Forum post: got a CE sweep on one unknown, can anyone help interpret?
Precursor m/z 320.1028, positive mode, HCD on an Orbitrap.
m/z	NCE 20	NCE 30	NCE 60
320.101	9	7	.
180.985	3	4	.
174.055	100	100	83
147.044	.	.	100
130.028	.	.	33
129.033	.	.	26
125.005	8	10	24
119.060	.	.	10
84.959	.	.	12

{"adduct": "[M+H]+", "fragments": "174.055 C10H8NO2+; 130.028 C8H4NO+; 129.033 C9H5O+", "formula": "C18H13N3O3", "smiles": "c1(NC(=O)C(C)N2C(=O)c3ccccc3C2=O)ccccc1C#N"}
